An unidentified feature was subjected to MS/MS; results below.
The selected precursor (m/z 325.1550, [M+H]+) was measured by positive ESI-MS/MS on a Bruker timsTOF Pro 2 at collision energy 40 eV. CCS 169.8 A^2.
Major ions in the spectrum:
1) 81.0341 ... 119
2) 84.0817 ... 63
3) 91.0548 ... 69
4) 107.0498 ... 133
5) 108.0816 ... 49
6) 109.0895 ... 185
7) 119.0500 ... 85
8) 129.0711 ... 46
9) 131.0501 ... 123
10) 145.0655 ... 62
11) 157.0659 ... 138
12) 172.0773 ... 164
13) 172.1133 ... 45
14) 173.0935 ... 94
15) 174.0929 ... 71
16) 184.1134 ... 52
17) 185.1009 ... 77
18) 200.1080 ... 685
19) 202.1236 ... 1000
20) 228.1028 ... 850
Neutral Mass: 324.1474
Precursor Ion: C19H21N2O3+
Fragments: 228.1028 C14H14NO2+; 202.1236 C13H16NO+; 200.1080 C13H14NO+; 172.0773 C11H10NO+; 109.0895 C7H11N+
Diagnostic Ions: 91.0548 = benzyl/tropylium
Formula: C19H20N2O3
Rdbe: 11
Groups: urea; benzene ring; piperidine; furan
Smiles: O=C(NCc1ccco1)N1CCCC2(C=Cc3ccccc3O2)C1
